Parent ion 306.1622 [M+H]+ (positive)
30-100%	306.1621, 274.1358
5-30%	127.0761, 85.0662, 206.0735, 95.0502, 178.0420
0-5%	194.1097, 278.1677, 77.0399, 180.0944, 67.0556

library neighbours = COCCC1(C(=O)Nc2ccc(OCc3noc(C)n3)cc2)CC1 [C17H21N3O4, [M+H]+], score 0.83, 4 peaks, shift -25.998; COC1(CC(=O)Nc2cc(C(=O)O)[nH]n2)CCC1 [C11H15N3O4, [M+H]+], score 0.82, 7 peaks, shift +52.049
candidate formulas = C16H20FN3O2 (+3.2 ppm), C13H24FN3O2S (-7.9 ppm), C9H17F2N9O (+8.2 ppm), C11H18F3N7 (-8.7 ppm), C11H23N5O3S (+9.1 ppm); 22 CHNOPSFCl formulas within 10 ppm
formula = C16H20FN3O2
smiles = CCn1c(NC(=O)C2(CCOC)CC2)nc2cc(F)ccc21
instrument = Bruker timsTOF Pro 2
collision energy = 20/40/60 eV combined
ccs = 169.5
